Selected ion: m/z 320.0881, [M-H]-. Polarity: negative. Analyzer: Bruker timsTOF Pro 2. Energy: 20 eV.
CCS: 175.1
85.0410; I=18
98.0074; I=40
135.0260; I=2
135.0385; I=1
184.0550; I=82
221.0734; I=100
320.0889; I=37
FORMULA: C15H16FN3O2S
FRAGMENTS: 221.0734 C11H10FN2O2-; 184.0550 C7H10N3OS-; 98.0074 C4H4NS-; 85.0410 C3H5N2O-
SMILES: Cc1ncc(C(=O)NCCNC(=O)Cc2ccc(F)cc2)s1
